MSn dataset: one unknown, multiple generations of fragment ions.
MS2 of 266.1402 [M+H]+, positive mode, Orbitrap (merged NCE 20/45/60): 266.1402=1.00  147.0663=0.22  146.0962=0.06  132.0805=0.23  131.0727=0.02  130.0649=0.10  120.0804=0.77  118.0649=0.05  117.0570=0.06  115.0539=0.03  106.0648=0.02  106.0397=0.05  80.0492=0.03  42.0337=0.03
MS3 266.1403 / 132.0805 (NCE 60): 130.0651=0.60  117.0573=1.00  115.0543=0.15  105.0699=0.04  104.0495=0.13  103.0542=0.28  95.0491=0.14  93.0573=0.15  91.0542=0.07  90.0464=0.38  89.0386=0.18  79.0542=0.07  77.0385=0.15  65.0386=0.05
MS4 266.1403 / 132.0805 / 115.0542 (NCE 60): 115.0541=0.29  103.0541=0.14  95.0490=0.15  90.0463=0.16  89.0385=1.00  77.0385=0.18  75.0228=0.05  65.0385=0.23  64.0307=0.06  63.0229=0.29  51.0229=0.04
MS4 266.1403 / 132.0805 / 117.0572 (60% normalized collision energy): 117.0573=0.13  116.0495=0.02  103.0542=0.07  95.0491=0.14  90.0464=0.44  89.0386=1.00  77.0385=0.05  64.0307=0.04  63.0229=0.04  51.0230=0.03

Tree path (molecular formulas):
C15H16N5+, minus C6H6N4 gives C9H10N+, minus H3N gives C9H7+
C15H16N5+, minus C6H6N4 gives C9H10N+, minus CH3 gives C8H7N+
Elemental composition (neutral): C15H15N5. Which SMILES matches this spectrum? N#Cc1cncc(N2CCCC(c3ccncc3)C2)n1.
